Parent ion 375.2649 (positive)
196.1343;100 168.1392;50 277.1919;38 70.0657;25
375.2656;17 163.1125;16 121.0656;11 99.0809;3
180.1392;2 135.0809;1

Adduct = [M+H]+
Candidate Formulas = C22H34N2O3 (+1.8 ppm), C16H35N6O2P (+4.6 ppm), C19H38N2O3S (-7.2 ppm), C27H34O (-8.9 ppm), C18H30N8O (+9.0 ppm); 21 CHNOPSFCl formulas within 10 ppm
Formula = C22H34N2O3
Rdbe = 7
Smiles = COc1ccc(C(C)(C)CNC(=O)C2CCCN2C(=O)CC(C)(C)C)cc1
Instrument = Bruker timsTOF Pro 2
Collision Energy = stepped 20/40/60 eV
Ccs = 193.4
